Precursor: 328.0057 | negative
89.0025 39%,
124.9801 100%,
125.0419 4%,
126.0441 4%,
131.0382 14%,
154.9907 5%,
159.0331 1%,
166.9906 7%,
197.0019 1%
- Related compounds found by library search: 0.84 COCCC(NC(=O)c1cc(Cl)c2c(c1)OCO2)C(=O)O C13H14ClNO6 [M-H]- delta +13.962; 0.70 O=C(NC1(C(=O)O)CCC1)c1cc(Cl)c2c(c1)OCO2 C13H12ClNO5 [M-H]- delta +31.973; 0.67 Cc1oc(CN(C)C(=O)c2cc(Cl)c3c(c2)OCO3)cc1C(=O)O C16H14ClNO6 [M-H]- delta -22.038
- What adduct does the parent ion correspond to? [M-H]-
- Formula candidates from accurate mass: C14H7F4NO2S (-1.2 ppm), C13H12ClNO5S (+1.5 ppm), C10H3F4N7S (+7.0 ppm), C11H11ClF3NO3S (+9.0 ppm); 94 CHNOPSFCl formulas within 10 ppm
- What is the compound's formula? C13H12ClNO5S
- Proposed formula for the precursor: C13H11ClNO5S-
- Which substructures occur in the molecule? carboxylic acid; amide; thioether; benzene ring; aryl chloride
- Candidate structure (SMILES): O=C(NC1(C(=O)O)CCSC1)c1cc(Cl)c2c(c1)OCO2
- Instrument: Bruker timsTOF Pro 2
- CE: 60 eV
- CCS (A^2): 175.4
